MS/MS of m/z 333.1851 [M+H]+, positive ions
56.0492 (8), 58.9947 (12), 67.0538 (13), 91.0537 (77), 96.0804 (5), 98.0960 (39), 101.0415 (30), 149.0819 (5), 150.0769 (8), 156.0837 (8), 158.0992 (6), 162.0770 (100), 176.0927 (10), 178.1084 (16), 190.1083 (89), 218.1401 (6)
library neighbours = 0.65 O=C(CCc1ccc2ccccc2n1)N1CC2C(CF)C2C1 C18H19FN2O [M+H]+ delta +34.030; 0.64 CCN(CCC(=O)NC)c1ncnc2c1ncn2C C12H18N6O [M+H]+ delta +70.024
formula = C16H24N6S
fragments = 190.1083 C9H12N5+; 162.0770 C7H8N5+; 101.0415 C5H9S+; 98.0960 C6H12N+; 91.0537 C7H7+
smiles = Cn1cnc2c(N3CCCN(C4CCSCC4)CC3)ncnc21
instrument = Orbitrap ID-X
collision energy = 60% (normalized)
